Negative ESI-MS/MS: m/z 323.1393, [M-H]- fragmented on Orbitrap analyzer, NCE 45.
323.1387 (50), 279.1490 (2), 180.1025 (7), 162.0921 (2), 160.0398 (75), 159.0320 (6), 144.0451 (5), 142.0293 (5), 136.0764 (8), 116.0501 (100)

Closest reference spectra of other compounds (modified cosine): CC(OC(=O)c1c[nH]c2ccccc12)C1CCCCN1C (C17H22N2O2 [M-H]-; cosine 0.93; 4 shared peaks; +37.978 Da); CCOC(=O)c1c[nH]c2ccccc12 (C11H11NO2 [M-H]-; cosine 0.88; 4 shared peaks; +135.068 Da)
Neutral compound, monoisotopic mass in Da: 324.1474
Predicted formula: C19H20N2O3
Functional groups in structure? ester, ketone, tertiary amine, benzene ring, indole, piperidine
Structure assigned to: dolasetron
Annotated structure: O=C(OC1CC2CC3CC(C1)N2CC3=O)c1c[nH]c2ccccc12
